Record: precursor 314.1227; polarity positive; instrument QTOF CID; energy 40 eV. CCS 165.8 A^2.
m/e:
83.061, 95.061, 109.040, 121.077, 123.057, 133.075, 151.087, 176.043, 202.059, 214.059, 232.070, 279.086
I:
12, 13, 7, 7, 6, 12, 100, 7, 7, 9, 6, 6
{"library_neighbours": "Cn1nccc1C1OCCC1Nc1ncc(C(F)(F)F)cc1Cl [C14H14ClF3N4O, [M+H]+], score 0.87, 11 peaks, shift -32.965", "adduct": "[M+H]+", "neutral_mass": "313.1150", "formula": "C13H14F3N5O", "smiles": "FC(F)(F)c1ccc(NC2CCOC2c2ccnn2C)nn1"}
